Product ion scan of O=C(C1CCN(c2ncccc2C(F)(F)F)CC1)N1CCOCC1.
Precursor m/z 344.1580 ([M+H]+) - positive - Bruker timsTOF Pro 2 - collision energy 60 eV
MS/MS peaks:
Large: [128.0314]
Medium: [146.0221 155.0423 175.0487 181.0579 187.0674 199.0673 201.0644]
Ion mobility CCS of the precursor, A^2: 170.7
